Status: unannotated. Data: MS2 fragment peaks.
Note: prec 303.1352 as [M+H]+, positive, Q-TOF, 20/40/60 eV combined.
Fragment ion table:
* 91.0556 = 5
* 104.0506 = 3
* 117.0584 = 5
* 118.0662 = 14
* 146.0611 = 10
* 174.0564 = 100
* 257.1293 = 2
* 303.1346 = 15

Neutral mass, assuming [M+H]+: 303.1352 - 1.0073 = 302.1279 Da.
38 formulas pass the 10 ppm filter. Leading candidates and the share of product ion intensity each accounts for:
C9H18N8O2S +1.9 ppm, 98%
C16H18N2O4 +4.2 ppm, 100%
C9H15FN8O3 +9.3 ppm, 100%
Equal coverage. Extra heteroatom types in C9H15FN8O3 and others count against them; C16H18N2O4 stands (+4.2 ppm, RDBE 9).
Consistent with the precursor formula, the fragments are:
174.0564 C10H8NO2+, loss of C6H11NO2
146.0611 C9H8NO+, loss of C7H11NO3
118.0662 C8H8N+, loss of C8H11NO4
117.0584 C8H7N+, loss of C8H12NO4
91.0556 C7H7+, loss of C9H12N2O4; benzyl/tropylium
Bond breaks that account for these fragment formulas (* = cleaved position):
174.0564 *C(=O)c1ccc2c(c1)CCC(=O)N2
146.0611 *c1ccc2c(c1)CCC(=O)N2
Identification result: 3-methyl-1-(2-oxo-1,2,3,4-tetrahydroquinoline-6-carbonyl)pyrrolidine-3-carboxylic acid (C16H18N2O4) with SMILES CC1(C(=O)O)CCN(C(=O)c2ccc3c(c2)CCC(=O)N3)C1.
Caveat: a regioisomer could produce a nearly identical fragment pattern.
